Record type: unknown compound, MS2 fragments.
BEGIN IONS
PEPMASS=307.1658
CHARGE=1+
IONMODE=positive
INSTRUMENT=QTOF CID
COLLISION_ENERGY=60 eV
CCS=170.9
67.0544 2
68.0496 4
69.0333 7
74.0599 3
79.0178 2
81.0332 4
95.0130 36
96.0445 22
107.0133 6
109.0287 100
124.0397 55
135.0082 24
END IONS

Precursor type [M+H]+; M(neutral) = 307.1658 - 1.0073 = 306.1585 Da.
The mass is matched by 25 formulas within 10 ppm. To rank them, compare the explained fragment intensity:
C16H22N2O4 +1.8 ppm, 100%
C9H22N8O2S -0.4 ppm, 98%
C11H20F2N6O2 -10.0 ppm, 98%
The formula C16H22N2O4 best accounts for the observed fragments, at +1.8 ppm and RDBE 7.
Main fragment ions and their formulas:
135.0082 C7H3O3+, loss of C9H20N2O
124.0397 C6H6NO2+, loss of C10H17NO2
109.0287 C6H5O2+, loss of C10H18N2O2
96.0445 C5H6NO+, loss of C11H17NO3
95.0130 C5H3O2+, loss of C11H20N2O2
The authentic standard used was 2-[3-(6-cyclobutyl-1,4-oxazepane-4-carbonyl)furan-2-yl]acetamide, C16H22N2O4, SMILES NC(=O)Cc1occc1C(=O)N1CCOCC(C2CCC2)C1.
